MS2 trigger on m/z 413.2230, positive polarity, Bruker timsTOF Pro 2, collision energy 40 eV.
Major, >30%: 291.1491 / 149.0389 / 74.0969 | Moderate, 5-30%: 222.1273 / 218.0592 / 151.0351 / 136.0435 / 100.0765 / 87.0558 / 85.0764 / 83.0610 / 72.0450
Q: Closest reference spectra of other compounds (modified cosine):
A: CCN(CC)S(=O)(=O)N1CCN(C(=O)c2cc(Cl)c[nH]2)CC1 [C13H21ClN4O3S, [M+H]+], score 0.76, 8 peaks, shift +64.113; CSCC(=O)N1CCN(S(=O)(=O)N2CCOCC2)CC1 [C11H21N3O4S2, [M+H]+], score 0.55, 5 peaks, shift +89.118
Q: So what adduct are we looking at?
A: [M+H]+
Q: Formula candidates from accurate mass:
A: C16H33FN4O5S (+0.4 ppm), C19H32N4O4S (+3.1 ppm), C14H33ClN8O2S (+5.2 ppm), C21H33ClN2O4 (+6.9 ppm); 84 CHNOPSFCl formulas within 10 ppm
Q: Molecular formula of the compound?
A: C19H32N4O4S
Q: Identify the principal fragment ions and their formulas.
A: 222.1273 C8H20N3O2S+; 136.0435 C4H10NO2S+; 100.0765 C5H10NO+; 87.0558 C3H7N2O+; 85.0764 C4H9N2+; 83.0610 C4H7N2+; 74.0969 C4H12N+; 72.0450 C3H6NO+
Q: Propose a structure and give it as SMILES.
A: CCN(CC)S(=O)(=O)N1CCN(C(=O)NCCOc2ccc(C)cc2C)CC1
